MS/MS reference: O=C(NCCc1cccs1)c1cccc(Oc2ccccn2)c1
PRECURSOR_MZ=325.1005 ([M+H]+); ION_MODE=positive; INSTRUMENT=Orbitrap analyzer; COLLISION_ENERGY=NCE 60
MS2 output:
- 30-100%: 111.0259 [C6H7S+],170.0597 [C11H8NO+]
- 5-30%: 67.0539 [C5H7+],95.0488 [C6H7O+],198.0548 [C12H8NO2+]
- 0-5%: 44.9792,96.0440 [C5H6NO+],105.0443,115.0539,142.0648 [C10H8N+],172.0754 [C11H10NO+],188.0704
